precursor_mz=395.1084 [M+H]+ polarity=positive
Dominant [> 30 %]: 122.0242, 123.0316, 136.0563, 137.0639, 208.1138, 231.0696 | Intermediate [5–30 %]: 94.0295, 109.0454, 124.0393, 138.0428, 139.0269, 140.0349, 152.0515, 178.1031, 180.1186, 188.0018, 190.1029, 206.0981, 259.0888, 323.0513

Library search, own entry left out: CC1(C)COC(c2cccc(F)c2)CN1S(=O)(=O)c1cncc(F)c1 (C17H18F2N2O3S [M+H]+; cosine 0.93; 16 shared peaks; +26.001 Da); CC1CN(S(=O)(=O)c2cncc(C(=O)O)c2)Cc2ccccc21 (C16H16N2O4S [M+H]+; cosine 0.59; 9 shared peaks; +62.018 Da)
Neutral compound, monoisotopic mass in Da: 394.0999
Candidate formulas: C12H15N10O4P (-1.0 ppm), C17H25F2O2PS2 (+2.4 ppm), C18H19FN2O5S (+3.2 ppm), C10H16ClFN10O4 (-4.4 ppm), C21H21F3S2 (-6.5 ppm); 185 CHNOPSFCl formulas within 10 ppm
Give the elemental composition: C18H19FN2O5S
MS2 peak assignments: 208.1138 C12H15FNO+, 136.0563 C8H7FN+, 124.0393 C6H6NO2+, 123.0316 C6H5NO2+, 122.0242 C6H4NO2+
Suggested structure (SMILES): CC1(C)COC(c2cccc(F)c2)CN1S(=O)(=O)c1cncc(C(=O)O)c1
Instrument: Bruker timsTOF Pro 2
CE: 40 eV
Collision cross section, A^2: 181.3
